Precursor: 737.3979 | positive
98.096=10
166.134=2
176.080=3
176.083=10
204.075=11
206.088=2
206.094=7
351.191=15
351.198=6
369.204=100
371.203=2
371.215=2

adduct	[2M+H]+
formula	C19H24N6O2
fragments	369.204 C19H25N6O2+, 351.191 C19H23N6O+, 206.094 C10H12N3O2+, 176.083 C9H10N3O+, 98.096 C6H12N+
smiles	Cc1nc2cc(=O)[nH]n2c(C)c1CC(=O)N1CCC(Cn2cccn2)CC1
instrument	Bruker timsTOF Pro 2
collision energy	60 eV
ccs	268.4
